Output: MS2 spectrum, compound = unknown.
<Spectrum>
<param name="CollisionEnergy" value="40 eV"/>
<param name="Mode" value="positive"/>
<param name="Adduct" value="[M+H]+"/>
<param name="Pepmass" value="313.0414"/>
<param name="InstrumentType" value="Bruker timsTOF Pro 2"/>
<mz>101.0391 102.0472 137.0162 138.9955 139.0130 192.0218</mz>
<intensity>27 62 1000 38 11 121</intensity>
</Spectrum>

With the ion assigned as [M+H]+, the free molecule has mass 313.0414 - 1.0073 = 312.0341.
92 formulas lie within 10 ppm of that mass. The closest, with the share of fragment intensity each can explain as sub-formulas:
C12H10F5O2P +0.9 ppm, 100%
C14H8F4N2S -1.0 ppm, 100%
C16H6F2N2O3 -1.7 ppm, 100%
C13H13ClN2O3S +1.9 ppm, 100%
No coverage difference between C13H13ClN2O3S and C12H10F5O2P was observed; formula = C13H13ClN2O3S (+1.9 ppm, RDBE 8).
Annotated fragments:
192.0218 C10H7ClNO+, loss of C3H7NO2S
138.9955 C5H3N2OS+, loss of C8H11ClO2
Annotation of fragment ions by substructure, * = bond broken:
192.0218 *Cc1ncc(-c2cccc(Cl)c2)o1
Answer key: 2-{[5-(3-chlorophenyl)-1,3-oxazol-2-yl]methyl}-1lambda6,2-thiazolidine-1,1-dione (C13H13ClN2O3S); SMILES O=S1(=O)CCCN1Cc1ncc(-c2cccc(Cl)c2)o1
